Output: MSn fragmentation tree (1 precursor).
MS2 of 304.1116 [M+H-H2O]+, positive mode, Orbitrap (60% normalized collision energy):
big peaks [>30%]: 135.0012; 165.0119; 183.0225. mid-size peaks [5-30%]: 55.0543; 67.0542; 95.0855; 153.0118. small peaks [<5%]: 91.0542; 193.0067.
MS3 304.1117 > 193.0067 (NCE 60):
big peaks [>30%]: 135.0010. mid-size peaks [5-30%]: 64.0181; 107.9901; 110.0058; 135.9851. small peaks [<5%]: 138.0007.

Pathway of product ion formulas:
C15H18N3O2S+ -(C7H13N)-> C8H5N2O2S+
Suggest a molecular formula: C15H19N3O3S. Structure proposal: c12ccsc1ncn(CC(=O)NCC1(O)CCCCC1)c2=O.
